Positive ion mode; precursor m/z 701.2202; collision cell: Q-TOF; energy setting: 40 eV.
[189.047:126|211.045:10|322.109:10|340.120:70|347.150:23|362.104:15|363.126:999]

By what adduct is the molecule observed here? [2M+Na]+. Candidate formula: C16H21NO5S. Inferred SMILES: CN(C1CC(C(=O)O)C1)S(=O)(=O)c1ccc2c(c1)CC(C)(C)O2.
